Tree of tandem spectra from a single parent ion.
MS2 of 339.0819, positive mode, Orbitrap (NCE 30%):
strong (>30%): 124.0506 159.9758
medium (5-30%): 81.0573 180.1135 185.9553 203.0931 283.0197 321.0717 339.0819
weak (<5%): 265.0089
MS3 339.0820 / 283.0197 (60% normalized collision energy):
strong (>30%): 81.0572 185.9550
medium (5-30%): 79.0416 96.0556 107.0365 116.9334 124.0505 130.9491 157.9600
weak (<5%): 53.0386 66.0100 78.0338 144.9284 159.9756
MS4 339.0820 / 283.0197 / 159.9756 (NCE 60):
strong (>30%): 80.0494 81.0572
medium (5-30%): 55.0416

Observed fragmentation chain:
C14H20BrN4O+, minus C4H8 gives C10H12BrN4O+, minus C5H5N3O gives C5H7BrN+
adduct	[M+H]+
formula	C14H19BrN4O
smiles	CCC(C)n1nc(NC(=O)c2cc(Br)cn2C)cc1C
